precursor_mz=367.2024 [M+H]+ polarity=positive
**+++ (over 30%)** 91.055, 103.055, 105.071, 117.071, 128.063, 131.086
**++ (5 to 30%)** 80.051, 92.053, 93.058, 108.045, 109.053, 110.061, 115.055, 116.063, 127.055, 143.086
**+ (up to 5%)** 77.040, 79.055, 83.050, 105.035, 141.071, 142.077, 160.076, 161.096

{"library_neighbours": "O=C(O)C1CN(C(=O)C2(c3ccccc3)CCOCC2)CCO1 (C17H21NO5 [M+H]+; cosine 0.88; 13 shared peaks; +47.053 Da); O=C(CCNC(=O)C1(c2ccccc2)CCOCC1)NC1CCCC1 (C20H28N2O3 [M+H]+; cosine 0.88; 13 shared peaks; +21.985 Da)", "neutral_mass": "366.1943", "candidate_formulas": "C22H26N2O3 (+2.1 ppm), C10H26F4N8S (+3.8 ppm), C17H26F4N2O2 (+5.7 ppm), C27H26O (-8.9 ppm); 52 CHNOPSFCl formulas within 10 ppm", "formula": "C22H26N2O3", "precursor_ion": "C22H27N2O3+", "fragments": "131.086 C10H11+, 128.063 C10H8+, 105.071 C8H9+, 103.055 C8H7+, 91.055 C7H7+", "rdbe": "11", "smiles": "O=C(N1CCC(OCc2ccncc2)C1)C1(c2ccccc2)CCOCC1", "instrument": "Bruker timsTOF Pro 2", "collision_energy": "60 eV", "ccs": "184.8"}
